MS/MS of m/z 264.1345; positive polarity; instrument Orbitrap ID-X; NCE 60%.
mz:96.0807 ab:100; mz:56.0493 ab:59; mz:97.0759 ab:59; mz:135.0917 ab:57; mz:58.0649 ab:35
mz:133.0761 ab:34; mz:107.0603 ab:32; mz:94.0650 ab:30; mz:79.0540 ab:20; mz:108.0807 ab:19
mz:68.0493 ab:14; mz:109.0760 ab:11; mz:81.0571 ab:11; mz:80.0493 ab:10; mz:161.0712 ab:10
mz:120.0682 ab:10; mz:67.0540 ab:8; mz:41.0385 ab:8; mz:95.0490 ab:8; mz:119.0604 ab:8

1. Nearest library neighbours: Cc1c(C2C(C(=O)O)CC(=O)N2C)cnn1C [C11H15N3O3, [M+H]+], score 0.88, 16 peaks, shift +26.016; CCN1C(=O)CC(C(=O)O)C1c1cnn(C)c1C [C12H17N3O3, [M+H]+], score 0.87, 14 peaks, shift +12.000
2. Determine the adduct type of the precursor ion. [M+H]+
3. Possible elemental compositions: C13H17N3O3 (+0.9 ppm), C10H18FN3O4 (-3.5 ppm), C8H18ClN7O (+4.1 ppm), C7H18N7O2P (+4.8 ppm); 5 CHNOPSFCl formulas within 5 ppm
4. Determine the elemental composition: C13H17N3O3
5. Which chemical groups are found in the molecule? carboxylic acid, lactam, pyrazole
6. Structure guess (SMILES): Cc1c(C2C(C(=O)O)CC(=O)N2C2CC2)cnn1C
